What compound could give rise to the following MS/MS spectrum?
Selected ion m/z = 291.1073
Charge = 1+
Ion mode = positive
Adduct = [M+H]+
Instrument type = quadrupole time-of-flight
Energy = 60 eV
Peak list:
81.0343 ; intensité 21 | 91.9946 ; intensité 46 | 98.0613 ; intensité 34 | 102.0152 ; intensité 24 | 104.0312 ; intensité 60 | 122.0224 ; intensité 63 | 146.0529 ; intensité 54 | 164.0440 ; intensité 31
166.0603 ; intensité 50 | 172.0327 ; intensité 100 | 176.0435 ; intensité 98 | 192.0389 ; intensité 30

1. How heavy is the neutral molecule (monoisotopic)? 290.0991
2. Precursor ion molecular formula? C11H14F3N4O2+
3. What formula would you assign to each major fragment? 192.0389 C6H5F3N3O+; 176.0435 C6H5F3N3+; 164.0440 C5H5F3N3+; 146.0529 C5H6F2N3+; 98.0613 C5H8NO+
4. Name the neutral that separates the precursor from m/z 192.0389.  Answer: C5H9NO
5. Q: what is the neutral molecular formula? C11H13F3N4O2
6. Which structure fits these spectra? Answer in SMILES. Cn1nc(NC(=O)C2CCC2C(N)=O)cc1C(F)(F)F
